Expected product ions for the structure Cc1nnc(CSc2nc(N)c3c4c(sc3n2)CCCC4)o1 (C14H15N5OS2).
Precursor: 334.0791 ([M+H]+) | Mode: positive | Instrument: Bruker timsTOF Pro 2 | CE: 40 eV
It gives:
ion 163.0330: 20; ion 177.0484: 16; ion 178.0562: 27; ion 179.0618: 14; ion 189.0487: 71 (C10H9N2S+); ion 191.0642: 100 (C10H11N2S+); ion 204.0594: 38 (C10H10N3S+); ion 205.0657: 24; ion 230.0745: 22; ion 236.0314: 29 (C10H10N3S2+); ion 237.0393: 64; ion 249.0389: 30; ion 250.0469: 43 (C11H12N3S2+); ion 276.0499: 48; ion 278.0437: 20; ion 301.0994: 36
